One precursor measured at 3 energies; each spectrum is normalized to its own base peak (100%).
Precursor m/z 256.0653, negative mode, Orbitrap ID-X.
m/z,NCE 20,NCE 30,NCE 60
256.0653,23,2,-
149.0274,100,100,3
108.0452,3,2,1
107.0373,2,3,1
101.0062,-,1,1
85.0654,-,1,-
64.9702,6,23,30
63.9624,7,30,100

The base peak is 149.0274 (C5H9O3S-) when the collision energy is low and 63.9624 (O2S-) when it is high.
ADDUCT	[M-H]-
FRAGMENTS	149.0274 C5H9O3S-; 64.9702 HO2S-; 63.9624 O2S-
FORMULA	C11H15NO4S
SMILES	O=S(=O)(CC1CCCO1)Nc1ccccc1O
